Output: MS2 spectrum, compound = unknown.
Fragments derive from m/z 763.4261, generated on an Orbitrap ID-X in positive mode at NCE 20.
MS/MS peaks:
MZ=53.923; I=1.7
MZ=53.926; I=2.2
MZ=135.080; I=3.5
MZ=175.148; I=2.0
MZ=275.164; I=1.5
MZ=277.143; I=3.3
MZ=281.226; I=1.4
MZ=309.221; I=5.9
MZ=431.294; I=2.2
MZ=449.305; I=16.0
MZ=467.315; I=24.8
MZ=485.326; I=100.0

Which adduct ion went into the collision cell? [M+H]+. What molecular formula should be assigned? C41H62O13. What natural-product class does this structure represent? Terpenoids; Triterpenoids. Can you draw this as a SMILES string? CC(C)C1=CC(=O)C(C)(C2C(O)CC3(C)C4CC=C5C(CCC(OC6OCC(O)C(O)C6OC6OC(C)C(O)C(O)C6O)C5(C)C)C4(C)C(=O)CC23C)O1. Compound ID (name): Picfeltarraenin IA.
